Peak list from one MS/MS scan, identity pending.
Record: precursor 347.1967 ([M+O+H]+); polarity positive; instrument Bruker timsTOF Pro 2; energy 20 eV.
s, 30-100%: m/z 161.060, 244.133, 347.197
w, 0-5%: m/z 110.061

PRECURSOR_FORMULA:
C19H27N2O4+
State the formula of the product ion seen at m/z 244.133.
C15H18NO2+
Molecular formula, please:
C19H26N2O3
Moieties:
amide, alcohol, tertiary amine, benzene ring, piperidine, pyrrolidine
Suggested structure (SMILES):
C1(O)CCN(C2CCN(C(=O)c3ccccc3OCC=C)CC2)C1
Substance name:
1-{1-[2-(prop-2-en-1-yloxy)benzoyl]piperidin-4-yl}pyrrolidin-3-ol
